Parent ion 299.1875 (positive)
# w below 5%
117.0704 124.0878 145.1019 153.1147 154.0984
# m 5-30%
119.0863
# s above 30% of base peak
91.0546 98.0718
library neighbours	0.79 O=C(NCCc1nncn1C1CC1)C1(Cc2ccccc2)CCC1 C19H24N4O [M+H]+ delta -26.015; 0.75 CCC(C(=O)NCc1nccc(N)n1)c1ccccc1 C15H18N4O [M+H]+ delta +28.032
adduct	[M+H]+
formula	C17H22N4O
rdbe	9
smiles	CCC(C(=O)N1CC(n2nc(C)nc2C)C1)c1ccccc1
name	1-[3-(3,5-dimethyl-1H-1,2,4-triazol-1-yl)azetidin-1-yl]-2-phenylbutan-1-one
instrument	Bruker timsTOF Pro 2
collision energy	40 eV
ccs	175.2
